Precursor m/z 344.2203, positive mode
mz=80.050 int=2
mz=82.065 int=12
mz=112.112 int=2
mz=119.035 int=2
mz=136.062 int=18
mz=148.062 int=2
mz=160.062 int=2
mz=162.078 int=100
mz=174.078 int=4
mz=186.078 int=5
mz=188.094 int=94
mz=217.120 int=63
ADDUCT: [M+H]+
FORMULA: C17H25N7O
FRAGMENTS: 217.120 C10H13N6+, 188.094 C9H10N5+, 162.078 C7H8N5+, 136.062 C5H6N5+, 82.065 C5H8N+
NAME: 1-(2-methylpiperidin-1-yl)-2-[4-(7H-purin-6-yl)piperazin-1-yl]ethan-1-one
SMILES: CC1CCCCN1C(=O)CN1CCN(c2ncnc3nc[nH]c23)CC1
INSTRUMENT: Bruker timsTOF Pro 2
COLLISION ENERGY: 40 eV
CCS: 190.1
